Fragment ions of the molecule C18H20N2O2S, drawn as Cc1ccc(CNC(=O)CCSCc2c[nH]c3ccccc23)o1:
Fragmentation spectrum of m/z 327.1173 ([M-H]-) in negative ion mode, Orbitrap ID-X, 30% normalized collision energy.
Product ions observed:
104.0173   2.1; 110.0605   8.0; 152.0708   8.1; 164.0710   3.7; 198.0585   100.0
